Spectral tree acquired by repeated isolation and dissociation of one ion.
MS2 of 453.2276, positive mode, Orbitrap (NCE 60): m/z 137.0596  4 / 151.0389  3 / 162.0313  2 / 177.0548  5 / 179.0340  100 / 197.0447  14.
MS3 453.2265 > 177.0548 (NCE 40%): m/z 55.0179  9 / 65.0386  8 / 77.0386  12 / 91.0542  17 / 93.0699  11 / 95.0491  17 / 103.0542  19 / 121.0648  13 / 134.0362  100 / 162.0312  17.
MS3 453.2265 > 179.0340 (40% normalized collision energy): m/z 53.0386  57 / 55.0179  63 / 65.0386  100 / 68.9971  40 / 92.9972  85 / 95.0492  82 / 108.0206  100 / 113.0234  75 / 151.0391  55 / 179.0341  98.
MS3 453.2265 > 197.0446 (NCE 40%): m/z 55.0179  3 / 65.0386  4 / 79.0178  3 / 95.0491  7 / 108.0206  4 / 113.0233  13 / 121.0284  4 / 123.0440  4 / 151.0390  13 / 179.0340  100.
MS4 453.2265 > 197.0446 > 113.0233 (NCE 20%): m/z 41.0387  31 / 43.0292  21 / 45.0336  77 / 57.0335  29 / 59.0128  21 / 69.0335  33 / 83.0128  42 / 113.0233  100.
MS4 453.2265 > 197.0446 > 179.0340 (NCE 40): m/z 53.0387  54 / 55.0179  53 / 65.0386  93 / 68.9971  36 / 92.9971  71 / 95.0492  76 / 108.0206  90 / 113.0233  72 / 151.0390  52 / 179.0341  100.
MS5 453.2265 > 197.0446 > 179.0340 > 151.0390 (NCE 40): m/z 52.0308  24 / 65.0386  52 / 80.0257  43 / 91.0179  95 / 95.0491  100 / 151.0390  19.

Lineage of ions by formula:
C27H33O6+ -(C17H24O3)-> C10H9O3+
C27H33O6+ -(C18H26O2)-> C9H7O4+
Q: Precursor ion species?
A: [M+H]+
Q: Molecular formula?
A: C27H32O6
Q: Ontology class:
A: Flavonoids / Flavans
Q: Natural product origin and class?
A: Shikimates and Phenylpropanoids / Flavonoids / Flavanones
Q: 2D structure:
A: C(CC(Cc1c(O)cc(OC)c2c1OC(c1ccc(O)cc1OC)CC2=O)C(=C)C)=C(C)C
Q: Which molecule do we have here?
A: (2S)-2'-methoxykurarinone
